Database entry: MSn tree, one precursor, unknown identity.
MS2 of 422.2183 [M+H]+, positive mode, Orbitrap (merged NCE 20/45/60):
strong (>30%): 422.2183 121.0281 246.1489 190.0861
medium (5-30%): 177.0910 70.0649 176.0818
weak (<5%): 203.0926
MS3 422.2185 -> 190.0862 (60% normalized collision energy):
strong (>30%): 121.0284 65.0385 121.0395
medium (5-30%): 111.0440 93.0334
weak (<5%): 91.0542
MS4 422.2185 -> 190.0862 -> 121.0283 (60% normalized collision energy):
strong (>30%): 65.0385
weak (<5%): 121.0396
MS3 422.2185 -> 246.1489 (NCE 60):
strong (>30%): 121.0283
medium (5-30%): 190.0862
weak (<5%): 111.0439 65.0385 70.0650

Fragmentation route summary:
C23H28N5O3+ -(C12H16N4O)-> C11H12NO2+ -(C4H7N)-> C7H5O2+
C23H28N5O3+ -(C8H8N4O)-> C15H20NO2+
FORMULA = C23H27N5O3
SMILES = CCCCOc1ccc(C(=O)N2CCN(c3nc4ccncc4n(C)c3=O)CC2)cc1
NAME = 2-[4-(4-BUTOXYBENZOYL)PIPERAZIN-1-YL]-4-METHYL-3H,4H-PYRIDO[3,4-B]PYRAZIN-3-ONE
